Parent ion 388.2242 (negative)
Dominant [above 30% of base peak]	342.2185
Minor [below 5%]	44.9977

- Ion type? [M+HCOO]-
- Candidate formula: C20H29N3O2
- Major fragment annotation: 342.2185 C20H28N3O2-
- Annotation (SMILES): CN(CC12CC3CC(CC(C3)C1)C2)C(=O)c1cn[nH]c1C1CCOC1
- Instrument: Orbitrap ID-X
- Energy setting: 15% (normalized)
